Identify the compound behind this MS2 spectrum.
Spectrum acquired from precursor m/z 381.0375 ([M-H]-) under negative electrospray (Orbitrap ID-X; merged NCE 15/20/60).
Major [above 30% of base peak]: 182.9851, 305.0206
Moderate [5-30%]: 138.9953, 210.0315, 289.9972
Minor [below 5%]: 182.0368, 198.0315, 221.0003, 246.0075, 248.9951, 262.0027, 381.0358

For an [M-H]- ion, the uncharged species has mass 381.0375 + 1.0073 = 382.0448 Da.
Of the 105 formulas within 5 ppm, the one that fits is C17H15ClO8 (-2.0 ppm, RDBE 10).
How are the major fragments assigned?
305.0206 C15H10ClO5-, loss of C2H4O3
289.9972 C14H7ClO5-, loss of C3H7O3
262.0027 C13H7ClO4-, loss of C4H7O4
182.9851 C8H4ClO3-, loss of C9H10O5
138.9953 C7H4ClO-, loss of C10H10O7
Bond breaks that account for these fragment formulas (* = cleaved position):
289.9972 *c1cc(O)cc(*)c1Oc1cc(C)c(Cl)c(O)c1C(=O)O
182.9851 *c1cc(C)c(Cl)c(O)c1C(=O)O
138.9953 *c1cc(C)c(Cl)c(O)c1*
Pretty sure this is Isodihydromaldoxin, C17H15ClO8, SMILES c1(O)cc(OC)c(Oc2cc(C)c(Cl)c(O)c2C(=O)O)c(C(=O)OC)c1.
Where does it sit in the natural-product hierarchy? Polyketides / Diphenyl ethers (DPEs) / Fungal DPEs
